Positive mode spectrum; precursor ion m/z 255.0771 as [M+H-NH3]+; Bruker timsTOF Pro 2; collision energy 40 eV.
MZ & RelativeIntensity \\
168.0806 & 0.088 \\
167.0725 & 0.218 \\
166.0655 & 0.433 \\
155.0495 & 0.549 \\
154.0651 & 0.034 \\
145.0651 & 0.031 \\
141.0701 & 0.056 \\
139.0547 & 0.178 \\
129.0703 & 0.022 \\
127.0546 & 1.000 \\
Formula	C14H13N3O3
Smiles	NC(=O)C(NC(=O)c1ccc2ccccc2c1)C(N)=O
